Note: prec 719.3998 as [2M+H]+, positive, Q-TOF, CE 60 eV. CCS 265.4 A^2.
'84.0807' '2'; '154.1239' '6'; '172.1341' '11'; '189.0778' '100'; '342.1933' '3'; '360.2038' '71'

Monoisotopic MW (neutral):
359.1957
MolecularFormula:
C18H25N5O3
Output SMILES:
Cc1nn(C)c2ncc(NC(=O)N3CC(C)(C)OC4(CCOC4)C3)cc12
Can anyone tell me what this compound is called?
N-{1,3-dimethyl-1H-pyrazolo[3,4-b]pyridin-5-yl}-7,7-dimethyl-2,6-dioxa-9-azaspiro[4.5]decane-9-carboxamide
